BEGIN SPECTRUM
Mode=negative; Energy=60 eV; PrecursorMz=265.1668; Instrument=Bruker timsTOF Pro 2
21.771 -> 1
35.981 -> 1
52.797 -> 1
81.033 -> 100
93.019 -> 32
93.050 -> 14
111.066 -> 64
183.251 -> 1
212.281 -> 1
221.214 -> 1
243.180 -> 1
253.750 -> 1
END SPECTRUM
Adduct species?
[M-H]-
Empirical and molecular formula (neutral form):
C13H22N4O2
Report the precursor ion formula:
C13H21N4O2-
Exercise: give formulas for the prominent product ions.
111.066 C4H7N4-, 93.019 C3HN4-, 81.033 C5H5O-
For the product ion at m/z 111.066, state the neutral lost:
C9H14O2
Elucidated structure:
CC(C)C1OCCCC1C(=O)N(C)Cc1nnc[nH]1
